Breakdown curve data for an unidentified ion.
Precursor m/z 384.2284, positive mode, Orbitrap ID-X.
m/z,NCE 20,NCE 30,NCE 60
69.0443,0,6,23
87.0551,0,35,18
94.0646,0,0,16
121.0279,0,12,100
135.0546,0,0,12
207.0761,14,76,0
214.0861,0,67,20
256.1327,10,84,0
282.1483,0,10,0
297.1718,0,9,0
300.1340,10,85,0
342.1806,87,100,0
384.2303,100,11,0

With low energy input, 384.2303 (C22H30N3O3+) is the prominent product ion; with high energy input, 121.0279 (C7H5O2+) is.
Q: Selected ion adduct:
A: [M+H]+
Q: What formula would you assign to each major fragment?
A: 342.1806 C19H24N3O3+; 300.1340 C16H18N3O3+; 256.1327 C16H18NO2+; 207.0761 C10H11N2O3+; 121.0279 C7H5O2+; 94.0646 C6H8N+; 87.0551 C3H7N2O+; 69.0443 C3H5N2+
Q: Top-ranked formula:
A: C22H29N3O3
Q: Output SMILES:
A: CC(Oc1ccc(C(=O)Nc2c(C(C)C)cccc2C(C)C)cc1)C(=O)NN
